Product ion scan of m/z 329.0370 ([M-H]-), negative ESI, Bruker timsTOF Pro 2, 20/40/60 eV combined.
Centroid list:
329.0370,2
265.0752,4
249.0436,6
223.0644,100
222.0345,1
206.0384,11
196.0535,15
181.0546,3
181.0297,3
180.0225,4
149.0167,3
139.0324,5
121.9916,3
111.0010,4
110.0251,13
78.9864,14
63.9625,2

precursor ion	C13H14ClN2O4S-
formula	C13H15ClN2O4S
groups	amide, lactam, benzene ring, aryl chloride
smiles	CN(Cc1ccc(Cl)cc1)C(=O)C1CS(=O)(=O)CC(=O)N1
